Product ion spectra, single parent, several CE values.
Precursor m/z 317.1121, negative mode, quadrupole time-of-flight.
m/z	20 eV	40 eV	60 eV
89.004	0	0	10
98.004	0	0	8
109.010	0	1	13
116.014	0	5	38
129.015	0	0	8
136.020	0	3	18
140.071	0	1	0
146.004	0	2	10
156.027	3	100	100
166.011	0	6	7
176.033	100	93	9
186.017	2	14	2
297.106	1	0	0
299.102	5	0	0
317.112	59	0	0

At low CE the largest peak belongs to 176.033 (C7H5F3NO-); by high CE, 156.027 (C7H4F2NO-) is largest.
adduct: [M-H]-
fragments: 186.017 C8H3F3NO-, 176.033 C7H5F3NO-, 156.027 C7H4F2NO-, 136.020 C7H3FNO-, 116.014 C7H2NO-
formula: C14H17F3N2O3
smiles: CC(C)(C)C(=O)NCC(=O)Nc1cc(C(F)(F)F)ccc1O
